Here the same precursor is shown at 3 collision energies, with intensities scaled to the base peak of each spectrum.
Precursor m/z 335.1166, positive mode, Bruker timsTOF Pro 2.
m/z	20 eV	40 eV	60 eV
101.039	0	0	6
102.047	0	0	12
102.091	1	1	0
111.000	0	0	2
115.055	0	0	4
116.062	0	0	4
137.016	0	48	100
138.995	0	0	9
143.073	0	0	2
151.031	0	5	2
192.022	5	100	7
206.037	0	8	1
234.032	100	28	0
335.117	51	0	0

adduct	[M+H]+
fragments	234.032 C12H9ClNO2+; 192.022 C10H7ClNO+
formula	C17H19ClN2O3
smiles	CCC1(O)CN(C(=O)CCc2ncc(-c3ccc(Cl)cc3)o2)C1
